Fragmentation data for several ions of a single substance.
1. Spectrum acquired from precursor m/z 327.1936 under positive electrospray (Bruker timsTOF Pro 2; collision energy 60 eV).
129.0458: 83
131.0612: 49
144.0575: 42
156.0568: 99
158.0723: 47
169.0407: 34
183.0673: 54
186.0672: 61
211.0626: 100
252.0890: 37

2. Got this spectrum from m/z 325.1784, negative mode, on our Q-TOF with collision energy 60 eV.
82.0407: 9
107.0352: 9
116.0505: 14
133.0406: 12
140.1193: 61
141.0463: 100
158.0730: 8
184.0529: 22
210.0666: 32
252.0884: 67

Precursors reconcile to 326.1863 from 327.1936 as [M+H]+, 326.1857 from 325.1784 as [M-H]-.
formula: C17H22N6O
fragments: from the [M-H]- precursor, 252.0884 C13H10N5O-, 107.0352 C4H3N4-
smiles: CC(C)CC(CN)Nc1nc2c(cnn2-c2ccccc2)c(=O)[nH]1
name: 6-[(1-amino-4-methylpentan-2-yl)amino]-1-phenyl-1H,4H,5H-pyrazolo[3,4-d]pyrimidin-4-one
